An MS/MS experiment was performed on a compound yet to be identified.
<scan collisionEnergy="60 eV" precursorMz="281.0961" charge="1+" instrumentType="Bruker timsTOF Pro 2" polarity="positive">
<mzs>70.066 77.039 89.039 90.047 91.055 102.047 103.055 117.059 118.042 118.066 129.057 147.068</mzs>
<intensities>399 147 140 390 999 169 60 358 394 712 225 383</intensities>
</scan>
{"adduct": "[M+H]+", "formula": "C13H16N2O3S", "smiles": "O=C1NCCc2ccc(S(=O)(=O)N3CCCC3)cc21", "name": "7-(pyrrolidine-1-sulfonyl)-1,2,3,4-tetrahydroisoquinolin-1-one"}
